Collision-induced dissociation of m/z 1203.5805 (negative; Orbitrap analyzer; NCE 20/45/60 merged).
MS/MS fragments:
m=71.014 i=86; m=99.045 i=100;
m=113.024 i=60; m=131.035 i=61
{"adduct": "[M-H]-", "formula": "C58H92O26", "smiles": "C1(C(=O)O)OC(OC2CCC3(C)C(CCC4(C)C3CC=C3C5CC(C)(C)CC(OC(=O)C(C)=CC)C5(CO)C(O)C(O)C34C)C2(C)C)C(OC2OC(CO)C(O)C(OC3OCC(O)C(O)C3OC3OC(CO)C(O)C(O)C3O)C2O)C(O)C1O"}
